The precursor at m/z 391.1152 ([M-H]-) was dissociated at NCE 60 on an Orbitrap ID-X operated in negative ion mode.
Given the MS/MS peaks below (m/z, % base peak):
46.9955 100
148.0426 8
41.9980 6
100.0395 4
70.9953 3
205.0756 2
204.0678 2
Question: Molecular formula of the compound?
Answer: C19H24N2O3S2
Question: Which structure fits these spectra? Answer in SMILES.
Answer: CSCCC(NC(=O)Cc1csc(-c2ccc(C(C)C)cc2)n1)C(=O)O
